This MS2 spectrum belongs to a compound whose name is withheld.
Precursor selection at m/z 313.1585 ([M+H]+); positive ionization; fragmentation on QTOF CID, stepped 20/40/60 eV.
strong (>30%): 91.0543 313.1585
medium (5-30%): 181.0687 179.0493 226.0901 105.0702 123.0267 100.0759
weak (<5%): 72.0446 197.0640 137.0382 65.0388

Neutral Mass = 312.1508
Precursor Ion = C15H25N2O3S+
Fragments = 226.0901 C11H16NO2S+; 197.0640 C10H13O2S+; 181.0687 C10H13OS+; 100.0759 C5H10NO+; 72.0446 C3H6NO+
Formula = C15H24N2O3S
Rdbe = 5
Groups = amide; sulfonamide; benzene ring
Smiles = CN(C)C(=O)CCNS(=O)(=O)c1ccccc1C(C)(C)C
